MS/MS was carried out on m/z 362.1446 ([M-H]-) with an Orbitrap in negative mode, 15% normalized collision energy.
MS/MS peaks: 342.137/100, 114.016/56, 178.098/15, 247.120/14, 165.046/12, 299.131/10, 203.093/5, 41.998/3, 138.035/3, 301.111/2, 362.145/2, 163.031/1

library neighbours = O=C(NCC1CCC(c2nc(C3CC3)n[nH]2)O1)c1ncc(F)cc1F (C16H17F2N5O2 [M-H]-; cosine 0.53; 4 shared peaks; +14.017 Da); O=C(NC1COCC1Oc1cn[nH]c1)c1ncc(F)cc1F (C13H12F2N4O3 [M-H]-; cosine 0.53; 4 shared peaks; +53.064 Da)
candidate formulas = C17H19F2N5O2 (+3.3 ppm), C10H27FN5O4PS (+3.7 ppm), C10H22N9O4P (-3.7 ppm), C14H23ClF5N3 (+5.0 ppm); 36 CHNOPSFCl formulas within 5 ppm
formula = C17H19F2N5O2
neutral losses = FH (hydrogen fluoride) to 342.137
smiles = n1cc(F)c(C(C)NC(=O)N2CCc3nn(CC)c(=O)cc3C2)c(F)c1
